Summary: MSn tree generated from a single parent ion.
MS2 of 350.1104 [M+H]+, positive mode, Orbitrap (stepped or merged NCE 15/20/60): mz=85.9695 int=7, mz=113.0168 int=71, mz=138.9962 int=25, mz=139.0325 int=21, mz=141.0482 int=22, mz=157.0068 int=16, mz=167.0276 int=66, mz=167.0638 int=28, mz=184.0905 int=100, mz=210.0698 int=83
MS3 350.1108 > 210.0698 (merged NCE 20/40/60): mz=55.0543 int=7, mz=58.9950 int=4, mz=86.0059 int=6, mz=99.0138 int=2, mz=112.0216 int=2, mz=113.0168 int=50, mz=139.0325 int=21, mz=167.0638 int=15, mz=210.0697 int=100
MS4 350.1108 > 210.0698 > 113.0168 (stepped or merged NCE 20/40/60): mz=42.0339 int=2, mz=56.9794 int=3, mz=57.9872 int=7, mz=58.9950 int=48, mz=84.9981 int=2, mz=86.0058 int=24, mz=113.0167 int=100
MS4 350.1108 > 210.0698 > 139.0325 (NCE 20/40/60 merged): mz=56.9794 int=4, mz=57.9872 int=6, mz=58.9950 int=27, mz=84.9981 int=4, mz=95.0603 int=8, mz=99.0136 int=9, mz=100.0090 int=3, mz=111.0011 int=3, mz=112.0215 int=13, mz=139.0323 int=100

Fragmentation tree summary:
C15H20N5OS2+ -(C6H8N2S)-> C9H12N3OS+ -(C5H7NO)-> C4H5N2S+
C15H20N5OS2+ -(C6H8N2S)-> C9H12N3OS+ -(C3H5NO)-> C6H7N2S+
Q: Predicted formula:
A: C15H19N5OS2
Q: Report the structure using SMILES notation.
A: O=C(Nc1nc(C2CC2)cs1)NC1CCN(c2nccs2)CC1
